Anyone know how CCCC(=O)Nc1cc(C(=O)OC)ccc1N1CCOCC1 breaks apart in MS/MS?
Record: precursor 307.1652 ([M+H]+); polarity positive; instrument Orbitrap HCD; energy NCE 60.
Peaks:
major [> 30 %] | 41.0384 [C3H5+], 43.0540 [C3H7+], 71.0487 [C4H7O+], 165.0654 [C8H9N2O2+], 205.0969 [C11H13N2O2+]
moderate [5–30 %] | 119.0596 [C7H7N2+], 132.0677 [C8H8N2+], 159.0551 [C9H7N2O+], 161.0705 [C9H9N2O+], 190.0733 [C10H10N2O2+], 191.0811 [C10H11N2O2+], 192.0659 [C10H10NO3+], 192.0889 [C10H12N2O2+], 193.0969 [C10H13N2O2+], 216.0894 [C12H12N2O2+], 220.0974 [C12H14NO3+], 237.1226 [C12H17N2O3+]
